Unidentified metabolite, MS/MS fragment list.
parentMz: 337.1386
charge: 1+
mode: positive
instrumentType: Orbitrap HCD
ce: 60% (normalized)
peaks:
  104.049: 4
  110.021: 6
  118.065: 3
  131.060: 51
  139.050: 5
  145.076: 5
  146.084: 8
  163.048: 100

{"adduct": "[M+H]+", "precursor_ion": "C15H16F3N6+", "fragments": "163.048 C6H6F3N2+, 104.049 C7H6N+", "formula": "C15H15F3N6", "rdbe": "10", "smiles": "CNc1cccc(-c2cn(Cc3cc(C(F)(F)F)nn3C)nn2)c1"}
